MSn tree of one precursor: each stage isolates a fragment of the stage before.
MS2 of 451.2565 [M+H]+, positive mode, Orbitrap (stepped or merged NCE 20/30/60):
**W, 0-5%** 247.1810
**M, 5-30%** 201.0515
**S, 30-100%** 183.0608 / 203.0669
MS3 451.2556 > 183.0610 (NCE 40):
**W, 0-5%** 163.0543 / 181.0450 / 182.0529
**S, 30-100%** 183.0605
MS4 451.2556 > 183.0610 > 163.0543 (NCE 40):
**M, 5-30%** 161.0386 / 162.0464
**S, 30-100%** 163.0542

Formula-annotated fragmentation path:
C28H33F2N2O+ -(C15H25FN2O)-> C13H8F+ -(FH)-> C13H7+
formula	C28H32F2N2O
class	Diphenylmethanes
smiles	Fc1ccc(C(OCCN2CCN(CCCc3ccccc3)CC2)c2ccc(F)cc2)cc1
name	Vanoxerine
